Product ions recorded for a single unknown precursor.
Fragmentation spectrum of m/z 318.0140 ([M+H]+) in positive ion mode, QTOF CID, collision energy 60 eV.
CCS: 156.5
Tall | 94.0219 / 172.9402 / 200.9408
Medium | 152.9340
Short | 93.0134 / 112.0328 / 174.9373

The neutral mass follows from [M+H]+ as 318.0140 - 1.0073 = 317.0067 Da.
Allowing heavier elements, C12H13BrFNO3 fits at +1.4 ppm (RDBE 6).
Interpretation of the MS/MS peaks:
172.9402 C6H3BrF+, loss of C6H11NO3
94.0219 C6H3F+, loss of C6H11BrNO3
93.0134 C6H2F+, loss of C6H12BrNO3
Final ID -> CC(C)C(NC(=O)c1cc(F)ccc1Br)C(=O)O | C12H13BrFNO3
